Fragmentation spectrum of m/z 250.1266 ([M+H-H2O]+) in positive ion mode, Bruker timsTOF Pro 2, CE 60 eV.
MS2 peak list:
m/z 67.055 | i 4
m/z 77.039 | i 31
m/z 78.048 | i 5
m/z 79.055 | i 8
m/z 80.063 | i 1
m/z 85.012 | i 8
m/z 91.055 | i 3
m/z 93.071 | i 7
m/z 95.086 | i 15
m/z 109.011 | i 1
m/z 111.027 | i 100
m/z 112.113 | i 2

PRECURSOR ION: C14H20NOS+
FRAGMENTS: 111.027 C6H7S+, 95.086 C7H11+, 93.071 C7H9+, 85.012 C4H5S+, 79.055 C6H7+
FORMULA: C14H21NO2S
RDBE: 5
GROUPS: amide; alcohol; thiophene
SMILES: CC(C(=O)NCC1(O)CCCCC1)c1cccs1
NAME: N-[(1-hydroxycyclohexyl)methyl]-2-(thiophen-2-yl)propanamide
